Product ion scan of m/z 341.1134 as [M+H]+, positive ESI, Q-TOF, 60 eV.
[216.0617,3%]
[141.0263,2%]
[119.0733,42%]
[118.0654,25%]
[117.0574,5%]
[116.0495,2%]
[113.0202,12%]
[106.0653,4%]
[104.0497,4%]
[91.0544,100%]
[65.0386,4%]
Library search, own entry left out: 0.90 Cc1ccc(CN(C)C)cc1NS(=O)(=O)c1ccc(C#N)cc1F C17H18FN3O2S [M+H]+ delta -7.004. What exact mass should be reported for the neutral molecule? 340.1057. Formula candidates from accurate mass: C16H18F2N2O2S (+1.2 ppm), C15H23ClF2O2S (-4.2 ppm), C17H21ClO5 (-4.8 ppm), C9H18F5N4O2P (-7.7 ppm), C12H14F2N8S (+9.1 ppm); 89 CHNOPSFCl formulas within 10 ppm. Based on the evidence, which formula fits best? C16H18F2N2O2S. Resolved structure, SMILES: Cc1ccc(CN(C)C)cc1NS(=O)(=O)c1cccc(F)c1F.
